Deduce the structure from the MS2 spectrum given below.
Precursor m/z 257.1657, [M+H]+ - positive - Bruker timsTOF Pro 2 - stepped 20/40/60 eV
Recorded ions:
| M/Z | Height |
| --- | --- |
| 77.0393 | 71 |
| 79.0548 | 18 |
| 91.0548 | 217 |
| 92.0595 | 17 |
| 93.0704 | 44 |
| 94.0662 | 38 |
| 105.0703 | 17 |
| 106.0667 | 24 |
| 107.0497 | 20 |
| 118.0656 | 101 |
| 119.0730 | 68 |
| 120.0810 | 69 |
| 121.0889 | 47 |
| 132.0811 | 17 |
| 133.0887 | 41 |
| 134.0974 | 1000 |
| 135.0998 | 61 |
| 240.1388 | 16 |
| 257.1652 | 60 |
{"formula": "C16H20N2O", "smiles": "CN(C)c1cccc(CNCc2cccc(O)c2)c1"}
